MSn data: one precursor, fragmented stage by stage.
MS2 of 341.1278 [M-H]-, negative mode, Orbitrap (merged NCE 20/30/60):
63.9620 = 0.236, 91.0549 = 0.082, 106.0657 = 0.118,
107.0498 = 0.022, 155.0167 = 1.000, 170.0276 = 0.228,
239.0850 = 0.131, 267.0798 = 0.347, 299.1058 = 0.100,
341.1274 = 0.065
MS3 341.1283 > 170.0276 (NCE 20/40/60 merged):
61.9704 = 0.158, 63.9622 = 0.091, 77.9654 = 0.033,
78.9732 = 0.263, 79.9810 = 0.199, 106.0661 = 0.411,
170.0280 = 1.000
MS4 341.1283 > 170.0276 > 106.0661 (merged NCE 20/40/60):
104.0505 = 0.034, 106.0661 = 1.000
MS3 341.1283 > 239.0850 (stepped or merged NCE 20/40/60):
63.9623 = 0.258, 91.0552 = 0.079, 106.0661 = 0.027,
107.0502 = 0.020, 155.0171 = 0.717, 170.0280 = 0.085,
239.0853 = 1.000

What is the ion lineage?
C14H21N4O4S- -(C7H13N3O2)-> C7H8NO2S-
What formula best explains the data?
C14H22N4O4S
Exam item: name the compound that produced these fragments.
Tame
Structure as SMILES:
COC(=O)C(CCCN=C(N)N)NS(=O)(=O)c1ccc(C)cc1
